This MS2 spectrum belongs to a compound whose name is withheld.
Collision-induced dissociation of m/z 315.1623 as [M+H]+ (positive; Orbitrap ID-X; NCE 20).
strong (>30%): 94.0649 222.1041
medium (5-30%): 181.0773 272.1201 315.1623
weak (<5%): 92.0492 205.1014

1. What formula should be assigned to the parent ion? C17H20FN4O+
2. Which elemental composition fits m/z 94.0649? C6H8N+
3. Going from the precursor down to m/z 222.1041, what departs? C6H7N
4. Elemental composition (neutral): C17H19FN4O
5. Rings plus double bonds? 10
6. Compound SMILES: Cc1nc(C(=O)N2CCN(Cc3cccnc3)CC2)ccc1F
